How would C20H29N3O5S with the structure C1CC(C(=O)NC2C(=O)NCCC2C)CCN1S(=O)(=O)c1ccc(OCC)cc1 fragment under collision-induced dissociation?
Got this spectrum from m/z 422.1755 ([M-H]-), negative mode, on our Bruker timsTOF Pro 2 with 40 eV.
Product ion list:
large [>30%]	185.0274 [C8H9O3S-]	200.0350	200.0405 [C8H10NO3S-]
medium [5-30%]	107.0368	121.0661 [C8H9O-]	170.9979 [C6H5NO3S-]	171.0014	185.0315	185.0368	268.1001 [C13H18NO3S-]
CCS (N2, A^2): 191.8
